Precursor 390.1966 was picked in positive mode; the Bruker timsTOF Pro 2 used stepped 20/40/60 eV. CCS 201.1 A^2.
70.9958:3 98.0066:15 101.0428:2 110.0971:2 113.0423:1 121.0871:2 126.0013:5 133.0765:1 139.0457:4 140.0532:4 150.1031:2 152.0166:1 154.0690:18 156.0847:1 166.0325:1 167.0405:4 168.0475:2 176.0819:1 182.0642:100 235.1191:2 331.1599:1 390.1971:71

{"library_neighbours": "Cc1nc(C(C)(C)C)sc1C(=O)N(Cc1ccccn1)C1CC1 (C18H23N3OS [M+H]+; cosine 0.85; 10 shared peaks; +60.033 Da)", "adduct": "[M+H]+", "candidate_formulas": "C13H33Cl2N7S (-0.5 ppm), C19H27N5O2S (+2.0 ppm), C24H24FN3O (-2.6 ppm); 77 CHNOPSFCl formulas within 10 ppm", "formula": "C19H27N5O2S", "fragments": "182.0642 C9H12NOS+, 154.0690 C8H12NS+, 140.0532 C7H10NS+, 126.0013 C5H4NOS+, 98.0066 C4H4NS+", "smiles": "c1(C2CN(C(=O)c3sc(C(C)(C)C)nc3C)CC2NC(C)=O)ccnn1C"}
